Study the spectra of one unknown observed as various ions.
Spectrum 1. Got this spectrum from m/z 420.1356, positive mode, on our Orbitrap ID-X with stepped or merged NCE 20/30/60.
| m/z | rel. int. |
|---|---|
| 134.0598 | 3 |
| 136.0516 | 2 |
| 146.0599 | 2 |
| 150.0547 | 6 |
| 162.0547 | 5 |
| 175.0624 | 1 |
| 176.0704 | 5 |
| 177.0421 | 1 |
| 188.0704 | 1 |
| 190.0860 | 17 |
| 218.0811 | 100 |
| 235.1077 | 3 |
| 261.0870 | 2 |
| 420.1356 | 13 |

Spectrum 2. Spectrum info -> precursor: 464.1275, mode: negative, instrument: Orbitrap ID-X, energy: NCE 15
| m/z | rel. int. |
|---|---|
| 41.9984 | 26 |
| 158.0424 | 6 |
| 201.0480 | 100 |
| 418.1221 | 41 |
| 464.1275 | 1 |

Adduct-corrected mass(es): 419.1283 from 420.1356 as [M+H]+; 419.1293 from 464.1275 as [M+HCOO]-.
1. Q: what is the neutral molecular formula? C20H19F2N3O5
2. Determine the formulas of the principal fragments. from the [M+H]+ precursor, 218.0811 C12H12NO3+; 190.0860 C11H12NO2+; 176.0704 C10H10NO2+; 162.0547 C9H8NO2+; 150.0547 C8H8NO2+
3. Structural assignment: O=C(Nc1ccc(OC(F)F)cc1)NC1CC(=O)N(c2ccc3c(c2)OCCO3)C1
